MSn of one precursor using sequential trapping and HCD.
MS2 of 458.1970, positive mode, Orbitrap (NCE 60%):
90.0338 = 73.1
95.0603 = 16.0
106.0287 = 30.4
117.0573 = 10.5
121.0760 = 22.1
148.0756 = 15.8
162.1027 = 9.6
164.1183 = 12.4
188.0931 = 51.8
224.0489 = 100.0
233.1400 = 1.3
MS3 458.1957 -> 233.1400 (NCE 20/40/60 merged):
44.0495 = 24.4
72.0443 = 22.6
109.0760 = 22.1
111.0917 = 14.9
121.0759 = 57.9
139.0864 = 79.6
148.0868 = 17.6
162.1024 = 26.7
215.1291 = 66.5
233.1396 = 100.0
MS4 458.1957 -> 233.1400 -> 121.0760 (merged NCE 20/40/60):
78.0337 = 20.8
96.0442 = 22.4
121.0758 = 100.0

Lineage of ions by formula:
C21H28N7O3S+ -(C9H11N3O2S)-> C12H17N4O+ -(C5H8N2O)-> C7H9N2+
Which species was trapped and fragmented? [M+H]+
What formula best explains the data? C21H27N7O3S
Connectivity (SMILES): CC(C)n1nnc2cc(S(=O)(=O)N(C)CC(=O)N3CCN(c4ccccn4)CC3)ccc21
